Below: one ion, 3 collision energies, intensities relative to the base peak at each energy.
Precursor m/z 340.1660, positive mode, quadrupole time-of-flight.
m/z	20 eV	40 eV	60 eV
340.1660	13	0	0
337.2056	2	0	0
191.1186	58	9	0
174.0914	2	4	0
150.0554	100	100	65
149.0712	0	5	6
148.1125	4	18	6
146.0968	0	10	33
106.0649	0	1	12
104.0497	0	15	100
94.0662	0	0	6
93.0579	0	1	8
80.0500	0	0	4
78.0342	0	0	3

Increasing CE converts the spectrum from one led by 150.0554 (C8H8NO2+) to one led by 104.0497 (C7H6N+).
ADDUCT	[M+H]+
FORMULA	C19H21N3O3
SMILES	O=C(NC(Cc1ccncc1)C(=O)O)c1cccc(N2CCCC2)c1
NAME	3-(pyridin-4-yl)-2-{[3-(pyrrolidin-1-yl)phenyl]formamido}propanoic acid
